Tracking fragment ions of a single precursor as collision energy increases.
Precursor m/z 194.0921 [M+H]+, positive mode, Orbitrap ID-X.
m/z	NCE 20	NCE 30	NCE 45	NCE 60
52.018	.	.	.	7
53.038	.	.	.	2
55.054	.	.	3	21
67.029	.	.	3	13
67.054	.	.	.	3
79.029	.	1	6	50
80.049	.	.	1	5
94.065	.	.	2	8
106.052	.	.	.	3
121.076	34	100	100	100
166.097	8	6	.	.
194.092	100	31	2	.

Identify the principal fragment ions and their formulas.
79.029 C4H3N2+, 55.054 C4H7+
Neutral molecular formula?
C9H11N3O2
SMILES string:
O=C(O)c1cc(N2CCCC2)ncn1
